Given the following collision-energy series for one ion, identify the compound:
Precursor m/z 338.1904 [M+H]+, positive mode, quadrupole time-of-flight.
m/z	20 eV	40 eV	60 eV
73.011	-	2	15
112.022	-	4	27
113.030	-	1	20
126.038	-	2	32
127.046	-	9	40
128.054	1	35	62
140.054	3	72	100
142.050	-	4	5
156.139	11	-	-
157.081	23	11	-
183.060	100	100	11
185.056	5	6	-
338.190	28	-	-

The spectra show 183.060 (C8H11N2OS+) as the strongest signal at low energy, with 140.054 (C7H10NS+) taking its place at high energy.
Q: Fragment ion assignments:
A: 183.060 C8H11N2OS+; 157.081 C7H13N2S+; 156.139 C9H18NO+; 140.054 C7H10NS+; 128.054 C6H10NS+; 127.046 C6H9NS+; 126.038 C6H8NS+; 113.030 C5H7NS+
Q: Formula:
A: C17H27N3O2S
Q: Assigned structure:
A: Cc1csc(C(C)CNC(=O)NC2CCOC3(CCCC3)C2)n1
